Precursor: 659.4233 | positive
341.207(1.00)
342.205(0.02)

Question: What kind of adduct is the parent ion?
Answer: [2M+Na]+
Question: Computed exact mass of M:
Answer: 318.2168
Question: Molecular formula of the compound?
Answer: C16H26N6O
Question: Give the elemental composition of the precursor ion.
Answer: C32H52N12NaO2+
Question: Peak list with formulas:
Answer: 341.207 C16H26N6NaO+
Question: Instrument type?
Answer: Bruker timsTOF Pro 2
Question: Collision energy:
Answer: 40 eV
Question: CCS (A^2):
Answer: 276.2
